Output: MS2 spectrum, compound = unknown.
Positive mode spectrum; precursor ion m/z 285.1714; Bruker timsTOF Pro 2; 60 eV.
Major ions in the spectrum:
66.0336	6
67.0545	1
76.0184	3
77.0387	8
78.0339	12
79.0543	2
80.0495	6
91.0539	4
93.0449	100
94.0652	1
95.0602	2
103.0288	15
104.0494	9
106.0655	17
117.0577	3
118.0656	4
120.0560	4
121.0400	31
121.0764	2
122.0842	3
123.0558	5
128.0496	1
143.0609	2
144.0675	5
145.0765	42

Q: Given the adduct [M+H]+, what is the neutral mass? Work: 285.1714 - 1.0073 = 284.1641 Da.
With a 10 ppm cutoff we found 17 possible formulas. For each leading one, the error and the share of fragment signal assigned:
C16H20N4O +1.5 ppm, 86%
C13H21FN4O2 -2.6 ppm, 73%
C14H25N2O2P -4.4 ppm, 69%
C9H17FN10 +6.9 ppm, 82%
Scoring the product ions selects C16H20N4O (mass error +1.5 ppm, RDBE 9).
Reading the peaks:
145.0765 C9H9N2+, loss of C7H12N2O
121.0400 C6H5N2O+, loss of C10H16N2
106.0655 C7H8N+, loss of C9H13N3O
104.0494 C7H6N+, loss of C9H15N3O
103.0288 C6H3N2+, loss of C10H18N2O
93.0449 C5H5N2+, loss of C11H16N2O
78.0339 C5H4N+, loss of C11H17N3O
Identified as c1ccc(C(=O)NC(C)c2ccncc2)c(NC(C)C)n1 (molecular formula C16H20N4O).
